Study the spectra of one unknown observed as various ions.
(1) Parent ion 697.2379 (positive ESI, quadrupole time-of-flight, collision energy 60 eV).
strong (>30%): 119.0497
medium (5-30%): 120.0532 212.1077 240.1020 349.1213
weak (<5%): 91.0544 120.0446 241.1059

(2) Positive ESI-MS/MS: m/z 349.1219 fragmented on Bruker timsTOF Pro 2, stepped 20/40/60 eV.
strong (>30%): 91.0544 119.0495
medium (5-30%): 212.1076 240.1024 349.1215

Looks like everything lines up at 348.1153 from 697.2379 as [2M+H]+; 348.1146 from 349.1219 as [M+H]+ neutral.
- What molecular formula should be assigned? C17H20N2O4S
- Label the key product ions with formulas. from the [2M+H]+ precursor, 240.1020 C15H14NO2+; 212.1077 C14H14NO+; 120.0446 C7H6NO+; 119.0497 C8H7O+; 91.0544 C7H7+
- Resolved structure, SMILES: COc1ccc(NC(=O)c2cccc(C)c2)cc1S(=O)(=O)N(C)C
